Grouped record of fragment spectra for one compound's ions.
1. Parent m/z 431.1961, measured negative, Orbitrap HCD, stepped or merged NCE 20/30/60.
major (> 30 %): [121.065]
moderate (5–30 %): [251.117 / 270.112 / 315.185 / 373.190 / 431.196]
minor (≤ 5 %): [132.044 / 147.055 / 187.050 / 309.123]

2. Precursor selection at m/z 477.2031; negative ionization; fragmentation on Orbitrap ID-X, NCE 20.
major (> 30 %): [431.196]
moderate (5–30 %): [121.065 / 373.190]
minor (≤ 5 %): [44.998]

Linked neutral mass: 432.2034 from 431.1961 as [M-H]-, 432.2049 from 477.2031 as [M+HCOO]-
Which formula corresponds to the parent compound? C26H28N2O4. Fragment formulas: from the [M+HCOO]- precursor, 431.196 C26H27N2O4-. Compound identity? 2-(2,6-dimethylphenoxy)-N-(3-{[(2,6-dimethylphenoxy)acetyl]amino}phenyl)acetamide. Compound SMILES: Cc1cccc(C)c1OCC(=O)Nc1cccc(NC(=O)COc2c(C)cccc2C)c1.
